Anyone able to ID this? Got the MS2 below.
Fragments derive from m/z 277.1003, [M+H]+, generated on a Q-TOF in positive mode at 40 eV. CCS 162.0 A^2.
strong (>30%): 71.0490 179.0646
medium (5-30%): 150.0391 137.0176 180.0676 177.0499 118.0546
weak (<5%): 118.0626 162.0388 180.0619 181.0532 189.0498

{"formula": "C14H16N2O2S", "groups": "amide, nitrile, thiophene", "smiles": "N#Cc1c(NC(=O)C2CCCO2)sc2c1CCCC2"}
